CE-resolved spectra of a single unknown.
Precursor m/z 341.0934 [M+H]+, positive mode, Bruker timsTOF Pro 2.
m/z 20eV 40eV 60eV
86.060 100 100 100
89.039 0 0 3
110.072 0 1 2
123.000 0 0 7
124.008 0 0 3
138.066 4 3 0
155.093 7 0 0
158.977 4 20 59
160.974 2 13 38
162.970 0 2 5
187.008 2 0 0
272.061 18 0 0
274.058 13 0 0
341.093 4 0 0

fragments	272.061 C13H16Cl2NO+; 86.060 C4H8NO+
formula	C15H18Cl2N4O
smiles	CC(C)(NC(=O)CCCn1cncn1)c1c(Cl)cccc1Cl
name	N-[2-(2,6-dichlorophenyl)propan-2-yl]-4-(1H-1,2,4-triazol-1-yl)butanamide
